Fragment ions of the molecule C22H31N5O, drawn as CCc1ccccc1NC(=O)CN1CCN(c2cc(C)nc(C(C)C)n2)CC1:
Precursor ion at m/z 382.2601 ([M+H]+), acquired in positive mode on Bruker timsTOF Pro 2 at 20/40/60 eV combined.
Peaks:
82.065|3 [C5H8N+]
109.076|2 [C6H9N2+]
121.076|2 [C7H9N2+]
135.089|4
136.100|6 [C8H12N2+]
137.106|5 [C8H13N2+]
151.123|4 [C9H15N2+]
152.119|6 [C8H14N3+]
162.103|5 [C9H12N3+]
163.112|4
164.118|14 [C9H14N3+]
178.134|52 [C10H16N3+]
204.150|16 [C12H18N3+]
205.148|4
206.164|4 [C12H20N3+]
233.176|10 [C13H21N4+]
382.261|100 [C22H32N5O+]
Ion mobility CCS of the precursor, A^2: 207.6
